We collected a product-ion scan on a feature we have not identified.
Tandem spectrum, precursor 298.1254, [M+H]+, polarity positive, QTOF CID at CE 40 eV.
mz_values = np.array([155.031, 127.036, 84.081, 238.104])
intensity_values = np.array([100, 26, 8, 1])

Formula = C15H17F2NO3
Smiles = c1(C(F)F)ccc(C(=O)N2CCCCC2CC(=O)O)cc1
Name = 2-{1-[4-(difluoromethyl)benzoyl]piperidin-2-yl}acetic acid
